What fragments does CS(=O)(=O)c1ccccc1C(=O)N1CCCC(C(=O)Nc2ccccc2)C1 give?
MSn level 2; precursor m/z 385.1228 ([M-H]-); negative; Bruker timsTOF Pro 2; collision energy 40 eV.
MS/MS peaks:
78.9863[27] = CH3O2S-; 83.0506[113] = C5H7O-; 92.0509[419] = C6H6N-; 110.0612[112] = C6H8NO-; 155.0172[70] = C7H7O2S-; 180.9970[410] = C8H5O3S-; 203.1191[1000] = C12H15N2O-
CCS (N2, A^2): 186.8
